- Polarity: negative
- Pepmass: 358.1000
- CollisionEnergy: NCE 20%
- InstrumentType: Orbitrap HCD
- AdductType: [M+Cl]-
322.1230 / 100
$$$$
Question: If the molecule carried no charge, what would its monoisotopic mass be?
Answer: 323.1304
Question: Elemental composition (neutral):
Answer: C15H21N3O3S
Question: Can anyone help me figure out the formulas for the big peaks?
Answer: 322.1230 C15H20N3O3S-
Question: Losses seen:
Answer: ClH (hydrogen chloride) to 322.1230
Question: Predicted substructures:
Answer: amide; sulfone; pyrazole
Question: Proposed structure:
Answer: Cc1c(NC(=O)C2CC23CCS(=O)(=O)CC3)n[nH]c1C1CC1
